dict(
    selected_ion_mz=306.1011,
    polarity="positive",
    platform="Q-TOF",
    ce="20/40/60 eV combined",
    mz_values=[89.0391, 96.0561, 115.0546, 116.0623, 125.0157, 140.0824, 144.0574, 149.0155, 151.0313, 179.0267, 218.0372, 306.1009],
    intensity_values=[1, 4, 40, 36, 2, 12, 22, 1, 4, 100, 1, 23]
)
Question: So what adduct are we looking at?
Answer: [M+H]+
Question: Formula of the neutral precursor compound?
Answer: C15H16ClN3O2
Question: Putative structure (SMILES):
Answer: OCCn1cc(NCC2=Cc3cc(Cl)ccc3OC2)cn1
